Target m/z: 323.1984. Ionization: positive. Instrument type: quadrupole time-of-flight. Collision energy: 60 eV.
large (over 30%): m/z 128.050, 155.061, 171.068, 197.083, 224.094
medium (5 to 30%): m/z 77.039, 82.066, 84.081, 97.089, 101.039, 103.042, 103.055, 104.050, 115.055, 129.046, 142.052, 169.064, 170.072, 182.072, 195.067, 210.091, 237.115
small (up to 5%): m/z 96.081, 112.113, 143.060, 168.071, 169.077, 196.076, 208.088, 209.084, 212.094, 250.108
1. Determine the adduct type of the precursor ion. [M+H]+
2. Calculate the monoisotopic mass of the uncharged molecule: 322.1906
3. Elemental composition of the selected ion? C18H23N6+
4. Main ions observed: 224.094 C12H10N5+; 197.083 C11H9N4+; 171.068 C9H7N4+
5. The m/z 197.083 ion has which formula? C11H9N4+
6. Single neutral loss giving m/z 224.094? C6H13N
7. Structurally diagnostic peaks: 77.039 = phenyl
8. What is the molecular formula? C18H22N6
9. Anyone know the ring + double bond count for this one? 11
10. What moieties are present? tertiary amine, aniline nitrogen, benzene ring, pyrrolidine, pyrimidine
11. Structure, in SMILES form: CN(C)CC1CCCN1c1cc(-c2ccccc2)nc2ncnn12
12. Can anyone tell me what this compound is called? dimethyl[(1-{5-phenyl-[1,2,4]triazolo[1,5-a]pyrimidin-7-yl}pyrrolidin-2-yl)methyl]amine
